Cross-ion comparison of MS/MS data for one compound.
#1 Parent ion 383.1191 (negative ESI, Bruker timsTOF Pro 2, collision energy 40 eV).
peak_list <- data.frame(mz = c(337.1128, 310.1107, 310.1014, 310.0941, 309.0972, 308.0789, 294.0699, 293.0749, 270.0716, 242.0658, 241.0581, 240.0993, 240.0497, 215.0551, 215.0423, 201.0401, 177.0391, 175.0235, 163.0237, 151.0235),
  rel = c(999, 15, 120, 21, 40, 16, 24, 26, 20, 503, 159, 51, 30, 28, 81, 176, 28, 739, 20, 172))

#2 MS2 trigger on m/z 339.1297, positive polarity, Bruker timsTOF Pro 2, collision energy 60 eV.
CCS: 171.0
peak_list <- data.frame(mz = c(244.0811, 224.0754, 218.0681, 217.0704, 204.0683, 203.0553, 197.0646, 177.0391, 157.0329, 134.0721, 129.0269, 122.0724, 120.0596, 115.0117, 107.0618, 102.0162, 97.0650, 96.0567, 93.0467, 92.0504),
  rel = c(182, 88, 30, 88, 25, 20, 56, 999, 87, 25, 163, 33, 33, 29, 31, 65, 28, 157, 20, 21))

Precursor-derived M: 338.1209 from 383.1191 as [M+HCOO]-, 338.1224 from 339.1297 as [M+H]+.
What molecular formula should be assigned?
C13H13F3N8
Top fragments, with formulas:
from the [M+H]+ precursor, 244.0811 C9H9F3N5+; 224.0754 C9H8F2N5+; 122.0724 C6H8N3+; 107.0618 C6H7N2+; 96.0567 C4H6N3+
SMILES:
Cc1cc(N2CCn3c(C)nnc3C2)n2nc(C(F)(F)F)nc2n1
